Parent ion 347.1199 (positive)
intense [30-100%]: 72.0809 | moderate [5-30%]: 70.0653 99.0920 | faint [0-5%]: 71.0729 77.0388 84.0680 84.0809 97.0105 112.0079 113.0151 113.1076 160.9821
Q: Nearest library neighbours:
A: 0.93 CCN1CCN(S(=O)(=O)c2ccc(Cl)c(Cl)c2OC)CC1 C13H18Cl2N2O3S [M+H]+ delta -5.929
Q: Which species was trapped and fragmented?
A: [M+H]+
Q: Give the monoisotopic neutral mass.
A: 346.1118
Q: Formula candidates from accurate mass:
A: C15H21Cl2FN4 (-0.3 ppm), C15H23ClN2O3S (+2.4 ppm), C11H21F2N2O6P (+6.1 ppm), C11H19N6O5P (-8.2 ppm), C12H22F3N2O2PS (+10.0 ppm); 91 CHNOPSFCl formulas within 10 ppm
Q: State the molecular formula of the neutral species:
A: C15H23ClN2O3S
Q: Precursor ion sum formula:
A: C15H24ClN2O3S+
Q: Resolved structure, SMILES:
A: CCOc1cc(C)c(Cl)cc1S(=O)(=O)N1CCN(CC)CC1
Q: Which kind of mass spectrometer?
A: Bruker timsTOF Pro 2
Q: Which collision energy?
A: 60 eV
Q: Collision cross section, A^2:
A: 179.2
